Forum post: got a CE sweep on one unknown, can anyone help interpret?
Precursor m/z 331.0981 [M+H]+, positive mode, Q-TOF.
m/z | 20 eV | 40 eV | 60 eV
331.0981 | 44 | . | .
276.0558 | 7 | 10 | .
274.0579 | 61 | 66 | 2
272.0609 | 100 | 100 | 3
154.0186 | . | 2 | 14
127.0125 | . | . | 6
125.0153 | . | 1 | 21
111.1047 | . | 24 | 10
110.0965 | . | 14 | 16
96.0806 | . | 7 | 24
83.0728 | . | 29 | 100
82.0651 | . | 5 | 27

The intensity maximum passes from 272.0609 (C13H16Cl2NO+) at low energy to 83.0728 (C5H9N+) at high energy.
FRAGMENTS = 272.0609 C13H16Cl2NO+; 125.0153 C7H6Cl+; 111.1047 C7H13N+; 110.0965 C7H12N+; 96.0806 C6H10N+; 83.0728 C5H9N+; 82.0651 C5H8N+
FORMULA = C15H20Cl2N2O2
SMILES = CNC(=O)C1CCCCN1CCOc1cc(Cl)cc(Cl)c1
